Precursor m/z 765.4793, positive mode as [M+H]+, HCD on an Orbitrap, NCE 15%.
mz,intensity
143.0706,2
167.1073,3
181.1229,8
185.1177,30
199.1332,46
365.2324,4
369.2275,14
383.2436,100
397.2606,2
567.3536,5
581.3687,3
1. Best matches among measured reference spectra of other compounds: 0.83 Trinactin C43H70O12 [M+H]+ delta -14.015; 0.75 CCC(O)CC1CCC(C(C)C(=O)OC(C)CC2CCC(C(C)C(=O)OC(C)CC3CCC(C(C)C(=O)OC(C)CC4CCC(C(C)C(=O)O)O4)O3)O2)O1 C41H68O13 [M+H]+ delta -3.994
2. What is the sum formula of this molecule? C42H68O12
3. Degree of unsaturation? 9
4. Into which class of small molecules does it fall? Macrolides and analogues
5. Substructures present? lactone
6. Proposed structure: CCC1CC2CCC(O2)C(C)C(=O)OC(C)CC2CCC(O2)C(C)C(=O)OC(CC)CC2CCC(O2)C(C)C(=O)OC(C)CC2CCC(O2)C(C)C(=O)O1
7. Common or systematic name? Dinactin
8. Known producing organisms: Streptomyces puniceus, Streptomyces griseus, among others
